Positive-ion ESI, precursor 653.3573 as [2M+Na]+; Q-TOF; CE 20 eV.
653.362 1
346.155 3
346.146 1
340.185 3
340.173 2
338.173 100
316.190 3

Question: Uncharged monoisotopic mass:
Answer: 315.1834
Question: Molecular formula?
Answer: C19H25NO3
Question: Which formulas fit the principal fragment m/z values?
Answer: 338.173 C19H25NNaO3+
